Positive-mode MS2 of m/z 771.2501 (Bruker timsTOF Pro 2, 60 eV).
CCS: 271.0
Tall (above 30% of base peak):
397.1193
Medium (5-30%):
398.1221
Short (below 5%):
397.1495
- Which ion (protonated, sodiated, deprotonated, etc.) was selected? [2M+Na]+
- Predicted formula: C19H22N2O4S
- Formula, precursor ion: C38H44N4NaO8S2+
- Anyone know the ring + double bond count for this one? 10
